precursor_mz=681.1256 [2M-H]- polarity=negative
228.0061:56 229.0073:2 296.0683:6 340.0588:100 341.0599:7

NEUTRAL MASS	341.0657
FORMULA	C11H14F3N3O4S
PRECURSOR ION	C22H27F6N6O8S2-
INSTRUMENT	Bruker timsTOF Pro 2
COLLISION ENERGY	60 eV
CCS	229.3
